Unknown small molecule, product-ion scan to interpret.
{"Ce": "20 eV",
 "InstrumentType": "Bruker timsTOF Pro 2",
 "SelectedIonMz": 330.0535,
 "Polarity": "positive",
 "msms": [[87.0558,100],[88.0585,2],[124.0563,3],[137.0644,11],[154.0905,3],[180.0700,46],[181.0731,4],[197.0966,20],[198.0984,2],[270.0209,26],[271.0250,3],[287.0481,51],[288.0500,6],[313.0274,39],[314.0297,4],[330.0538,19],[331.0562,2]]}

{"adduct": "[M+H]+", "formula": "C10H11F4N3O3S", "smiles": "NC(=O)NCCNc1ccc(F)cc1S(=O)(=O)C(F)(F)F"}
